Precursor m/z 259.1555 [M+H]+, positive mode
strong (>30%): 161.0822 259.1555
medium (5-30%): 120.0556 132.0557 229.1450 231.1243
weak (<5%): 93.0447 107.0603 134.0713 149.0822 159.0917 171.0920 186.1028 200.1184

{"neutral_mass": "258.1481", "formula": "C14H18N4O", "smiles": "C1CC2(CCO2)CCN1c1nc(C)nc2[nH]ccc12", "name": "7-{2-methyl-7H-pyrrolo[2,3-d]pyrimidin-4-yl}-1-oxa-7-azaspiro[3.5]nonane", "instrument": "Orbitrap ID-X", "collision_energy": "stepped or merged NCE 20/45/60"}
